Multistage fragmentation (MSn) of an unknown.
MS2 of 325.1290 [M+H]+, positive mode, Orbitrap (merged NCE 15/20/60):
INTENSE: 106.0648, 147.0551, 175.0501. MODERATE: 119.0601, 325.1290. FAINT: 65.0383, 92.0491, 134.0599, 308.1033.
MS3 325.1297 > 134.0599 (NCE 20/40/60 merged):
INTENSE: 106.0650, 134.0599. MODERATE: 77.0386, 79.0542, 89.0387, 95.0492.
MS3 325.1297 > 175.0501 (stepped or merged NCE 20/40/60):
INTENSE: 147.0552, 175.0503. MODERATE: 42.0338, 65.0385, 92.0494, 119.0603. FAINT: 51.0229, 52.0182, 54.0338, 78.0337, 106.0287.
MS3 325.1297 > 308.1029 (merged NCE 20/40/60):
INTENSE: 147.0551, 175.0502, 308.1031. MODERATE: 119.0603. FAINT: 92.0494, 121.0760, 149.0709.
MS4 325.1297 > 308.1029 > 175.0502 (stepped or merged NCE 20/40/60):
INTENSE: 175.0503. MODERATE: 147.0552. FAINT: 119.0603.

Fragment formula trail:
C17H17N4O3+ -(C9H9N3O2)-> C8H8NO+
C17H17N4O3+ -(C8H10N2O)-> C9H7N2O2+
C17H17N4O3+ -(H3N)-> C17H14N3O3+ -(C8H7NO)-> C9H7N2O2+
Formula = C17H16N4O3
Smiles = Cn1cc(C(=O)NCc2ccc(C(N)=O)cc2)c(-c2ccoc2)n1
